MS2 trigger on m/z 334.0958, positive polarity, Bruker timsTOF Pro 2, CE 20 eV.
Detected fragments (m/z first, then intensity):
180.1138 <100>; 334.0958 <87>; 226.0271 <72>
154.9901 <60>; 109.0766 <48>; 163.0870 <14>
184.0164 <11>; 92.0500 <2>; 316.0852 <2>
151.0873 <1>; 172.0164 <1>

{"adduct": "[M+H]+", "neutral_mass": "333.0880", "precursor_ion": "C16H17ClN3O3+", "fragments": "226.0271 C10H9ClNO3+; 180.1138 C9H14N3O+; 154.9901 C7H4ClO2+", "formula": "C16H16ClN3O3", "rdbe": "10", "groups": "amide, phenol, benzene ring, pyridine, aryl chloride", "smiles": "C(NC(=O)CCNC(=O)c1ccc(O)c(Cl)c1)c1cccnc1"}
